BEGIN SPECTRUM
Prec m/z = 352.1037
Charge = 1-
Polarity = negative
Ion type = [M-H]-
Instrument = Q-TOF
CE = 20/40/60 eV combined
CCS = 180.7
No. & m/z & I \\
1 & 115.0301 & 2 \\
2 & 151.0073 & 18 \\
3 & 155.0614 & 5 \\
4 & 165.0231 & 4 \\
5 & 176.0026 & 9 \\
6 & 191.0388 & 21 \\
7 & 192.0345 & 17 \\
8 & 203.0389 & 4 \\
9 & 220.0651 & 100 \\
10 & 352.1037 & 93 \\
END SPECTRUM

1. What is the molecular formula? C17H18ClF2N3O
2. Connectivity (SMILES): C1CCN(C(=O)C2CCC(F)(F)C2)C1c1nc2cc(Cl)ccc2[nH]1
